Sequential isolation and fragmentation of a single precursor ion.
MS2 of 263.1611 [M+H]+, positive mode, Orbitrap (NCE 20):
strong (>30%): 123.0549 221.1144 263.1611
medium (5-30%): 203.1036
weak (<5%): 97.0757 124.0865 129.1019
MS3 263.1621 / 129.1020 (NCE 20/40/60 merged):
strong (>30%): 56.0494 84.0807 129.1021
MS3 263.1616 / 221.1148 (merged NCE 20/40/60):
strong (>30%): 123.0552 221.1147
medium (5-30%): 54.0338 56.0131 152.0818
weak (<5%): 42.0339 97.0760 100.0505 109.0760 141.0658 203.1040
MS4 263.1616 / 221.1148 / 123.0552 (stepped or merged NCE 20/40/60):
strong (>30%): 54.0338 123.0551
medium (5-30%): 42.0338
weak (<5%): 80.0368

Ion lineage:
C12H19N6O+, minus C3H6 gives C9H13N6O+, minus C3H6N4 gives C6H7N2O+
1. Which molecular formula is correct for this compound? C12H18N6O
2. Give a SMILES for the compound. c1(C)cc(C(=O)NCc2nncn2C(C)C)n(C)n1
3. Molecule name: 1,3-dimethyl-N-{[4-(propan-2-yl)-4H-1,2,4-triazol-3-yl]methyl}-1H-pyrazole-5-carboxamide
